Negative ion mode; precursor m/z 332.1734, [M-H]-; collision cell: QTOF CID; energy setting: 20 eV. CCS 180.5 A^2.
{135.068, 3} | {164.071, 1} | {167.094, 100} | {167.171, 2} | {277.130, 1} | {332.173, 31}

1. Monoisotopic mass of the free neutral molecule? 333.1801
2. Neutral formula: C16H23N5O3
3. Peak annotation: 167.094 C7H11N4O-
4. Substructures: amide; methoxy; pyrrolidine
5. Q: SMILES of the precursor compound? CCc1noc(CC)c1CC(=O)N1CC(OC)CC1c1ncn[nH]1
6. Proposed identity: 2-(3,5-diethyl-1,2-oxazol-4-yl)-1-[(2S,4R)-4-methoxy-2-(1H-1,2,4-triazol-5-yl)pyrrolidin-1-yl]ethan-1-one
